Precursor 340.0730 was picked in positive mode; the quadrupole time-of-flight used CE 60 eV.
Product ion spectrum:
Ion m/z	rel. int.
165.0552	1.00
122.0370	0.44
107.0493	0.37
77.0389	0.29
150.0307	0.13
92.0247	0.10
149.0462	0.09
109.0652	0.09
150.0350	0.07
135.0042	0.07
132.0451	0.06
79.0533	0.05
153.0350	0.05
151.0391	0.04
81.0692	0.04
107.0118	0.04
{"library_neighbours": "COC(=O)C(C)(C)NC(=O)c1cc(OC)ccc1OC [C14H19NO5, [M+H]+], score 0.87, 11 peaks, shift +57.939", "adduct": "[M+Na]+", "formula": "C15H15N3O3S", "diagnostic_ions": "77.0389 = phenyl", "smiles": "COc1ccc(OC)c(C(=O)NCc2cn3ccsc3n2)c1"}
